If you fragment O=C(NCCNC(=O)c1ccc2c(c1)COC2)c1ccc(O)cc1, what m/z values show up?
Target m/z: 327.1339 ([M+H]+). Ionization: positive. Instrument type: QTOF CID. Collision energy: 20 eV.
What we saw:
INTENSE, >30%: [207.114 [C11H15N2O2+]; 121.029 [C7H5O2+]; 190.087 [C11H12NO2+]]
MODERATE, 5-30%: [189.103 [C11H13N2O+]; 163.087 [C9H11N2O+]; 327.134 [C18H19N2O4+]; 164.071 [C9H10NO2+]; 147.044 [C9H7O2+]]
CCS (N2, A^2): 184.6
